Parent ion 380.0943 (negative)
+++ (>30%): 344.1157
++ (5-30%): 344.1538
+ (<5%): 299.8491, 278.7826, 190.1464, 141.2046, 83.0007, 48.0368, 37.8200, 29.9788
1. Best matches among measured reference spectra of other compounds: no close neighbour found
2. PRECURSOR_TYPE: [M+Cl]-
3. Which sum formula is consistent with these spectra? C18H20ClN3O2
4. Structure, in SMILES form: N(CC)(CC(=O)Nc1c(C)cccc1C)C(=O)c1ccc(Cl)cn1
5. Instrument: Bruker timsTOF Pro 2
6. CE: 20 eV
7. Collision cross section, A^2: 191.3
